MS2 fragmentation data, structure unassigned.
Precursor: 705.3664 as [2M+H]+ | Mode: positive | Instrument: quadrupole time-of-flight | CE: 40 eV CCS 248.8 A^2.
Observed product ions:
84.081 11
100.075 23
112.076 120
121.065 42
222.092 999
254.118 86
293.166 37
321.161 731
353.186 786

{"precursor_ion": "C42H49N4O6+", "fragments": "353.186 C21H25N2O3+, 321.161 C20H21N2O2+, 293.166 C19H21N2O+, 254.118 C16H16NO2+, 222.092 C15H12NO+, 121.065 C8H9O+, 112.076 C6H10NO+", "formula": "C21H24N2O3", "groups": "amide; lactam; methoxy; benzene ring", "smiles": "COC(C(=O)Nc1cccc(CN2CCCCC2=O)c1)c1ccccc1", "name": "2-methoxy-N-{3-[(2-oxopiperidin-1-yl)methyl]phenyl}-2-phenylacetamide"}
